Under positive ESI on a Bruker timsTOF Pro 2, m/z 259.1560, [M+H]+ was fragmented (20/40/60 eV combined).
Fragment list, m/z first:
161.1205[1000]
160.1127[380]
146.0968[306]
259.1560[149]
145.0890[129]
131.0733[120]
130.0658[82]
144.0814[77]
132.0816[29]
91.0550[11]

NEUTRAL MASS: 258.1481
PRECURSOR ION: C14H19N4O+
FORMULA: C14H18N4O
GROUPS: aniline nitrogen; benzene ring
SMILES: Cc1ccc2c(c1C)N(Cc1nc(=O)[nH][nH]1)CCC2
